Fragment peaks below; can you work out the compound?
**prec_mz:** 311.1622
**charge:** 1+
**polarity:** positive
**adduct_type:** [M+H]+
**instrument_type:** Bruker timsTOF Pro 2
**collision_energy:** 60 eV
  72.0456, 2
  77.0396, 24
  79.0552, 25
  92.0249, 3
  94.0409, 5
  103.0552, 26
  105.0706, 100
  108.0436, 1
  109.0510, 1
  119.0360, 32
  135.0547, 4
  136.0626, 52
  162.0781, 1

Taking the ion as [M+H]+, the neutral mass is 311.1622 - 1.0073 = 310.1549 Da.
Of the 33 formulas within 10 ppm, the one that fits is C16H18N6O (+2.3 ppm, RDBE 11).
Fragments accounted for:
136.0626 C5H6N5+, loss of C11H13NO; protonated adenine
119.0360 C5H3N4+, loss of C11H16N2O
105.0706 C8H9+, loss of C8H10N6O
103.0552 C8H7+, loss of C8H12N6O
79.0552 C6H7+, loss of C10H12N6O
77.0396 C6H5+, loss of C10H14N6O; phenyl
Fragment-to-structure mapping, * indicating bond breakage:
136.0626 *n1cnc2c(N)ncnc21
119.0360 *c1ncnc2c1ncn2*
105.0706 *C(C)c1ccccc1
103.0552 *C(C)c1ccccc1
Candidate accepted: C(Cn1cnc2c(N)ncnc21)C(=O)NC(C)c1ccccc1, C16H18N6O.
